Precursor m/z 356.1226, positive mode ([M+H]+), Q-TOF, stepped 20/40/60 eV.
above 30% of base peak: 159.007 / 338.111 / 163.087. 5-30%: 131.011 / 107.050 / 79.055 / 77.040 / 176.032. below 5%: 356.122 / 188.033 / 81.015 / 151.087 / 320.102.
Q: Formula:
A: C16H16F3N3O3
Q: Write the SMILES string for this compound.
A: c1(F)ccc(C(=O)NCC2CC(c3nc(C)no3)CC2O)c(F)c1F
